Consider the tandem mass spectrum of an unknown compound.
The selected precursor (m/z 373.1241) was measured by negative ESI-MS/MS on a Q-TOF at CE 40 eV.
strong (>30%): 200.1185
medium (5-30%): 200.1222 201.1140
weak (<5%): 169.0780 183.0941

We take [M+Cl]-, so the intact neutral weighs 373.1241 - 34.9694 = 338.1547 Da.
Of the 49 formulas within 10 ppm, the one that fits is C19H19FN4O (+1.2 ppm, RDBE 12).
So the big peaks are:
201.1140 C11H13N4-, loss of C8H6ClFO
200.1185 C12H14N3-, loss of C7H5ClFNO
169.0780 C8H10FN2O-, loss of C11H9ClN2
Each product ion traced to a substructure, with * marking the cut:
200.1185 *NC(CC)c1nc(-c2ccccc2)c[nH]1
169.0780 *C(*)NC(=O)Nc1ccc(F)cc1
Answer: 1-(4-fluorophenyl)-3-[1-(4-phenyl-1H-imidazol-2-yl)propyl]urea; C19H19FN4O; c1ccc(-c2c[nH]c(C(CC)NC(=O)Nc3ccc(F)cc3)n2)cc1
